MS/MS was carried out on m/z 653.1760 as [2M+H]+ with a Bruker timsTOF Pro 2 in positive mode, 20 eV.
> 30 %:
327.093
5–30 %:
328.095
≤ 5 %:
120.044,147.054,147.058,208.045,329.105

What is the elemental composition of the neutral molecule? C11H9F3N8O. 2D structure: O=c1n(Cc2nnnn2CC(F)(F)F)nnn1-c1ccccc1.
